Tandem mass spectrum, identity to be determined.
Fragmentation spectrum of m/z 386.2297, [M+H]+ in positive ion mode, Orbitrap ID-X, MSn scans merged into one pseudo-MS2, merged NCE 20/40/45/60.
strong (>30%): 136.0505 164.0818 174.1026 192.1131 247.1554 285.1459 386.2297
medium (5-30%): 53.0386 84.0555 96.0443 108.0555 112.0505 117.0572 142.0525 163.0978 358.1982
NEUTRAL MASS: 385.2226
PRECURSOR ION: C19H28N7O2+
FRAGMENTS: 247.1554 C13H19N4O+, 192.1131 C10H14N3O+, 174.1026 C10H12N3+, 164.0818 C8H10N3O+, 136.0505 C6H6N3O+
FORMULA: C19H27N7O2
RDBE: 10
GROUPS: amide, pyrrolidine, pyrimidine
SMILES: CCOc1ccnc(NC2CCN(c3nc(C(=O)N(C)C)nc(C)c3C)C2)n1
